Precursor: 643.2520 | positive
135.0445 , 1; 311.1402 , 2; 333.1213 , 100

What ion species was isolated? [2M+Na]+
neutral_monoisotopic_mass: 310.1317
From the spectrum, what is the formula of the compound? C18H18N2O3
Fragment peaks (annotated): 333.1213 C18H18N2NaO3+
Compound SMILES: COc1ccccc1C(=O)N1CC(C)C(=O)Nc2ccccc21
Name: 5-(2-methoxybenzoyl)-3-methyl-2,3,4,5-tetrahydro-1H-1,5-benzodiazepin-2-one
MS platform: Bruker timsTOF Pro 2
Energy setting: 20/40/60 eV combined
CCS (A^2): 239.4
